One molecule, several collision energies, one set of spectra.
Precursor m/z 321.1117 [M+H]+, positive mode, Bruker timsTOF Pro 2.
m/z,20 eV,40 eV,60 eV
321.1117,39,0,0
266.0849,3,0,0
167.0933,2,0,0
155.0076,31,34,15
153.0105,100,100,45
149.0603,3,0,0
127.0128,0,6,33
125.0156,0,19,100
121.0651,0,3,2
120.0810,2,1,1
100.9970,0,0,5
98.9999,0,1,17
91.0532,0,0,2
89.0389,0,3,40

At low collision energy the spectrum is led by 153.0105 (C8H6ClO+); at high energy, 125.0156 (C7H6Cl+) takes over.
Q: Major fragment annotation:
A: 153.0105 C8H6ClO+, 125.0156 C7H6Cl+, 89.0389 C7H5+
Q: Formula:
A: C15H17ClN4O2
Q: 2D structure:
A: Cc1ccc(C(=O)N2CCCCC2c2nc(=O)[nH][nH]2)c(Cl)c1
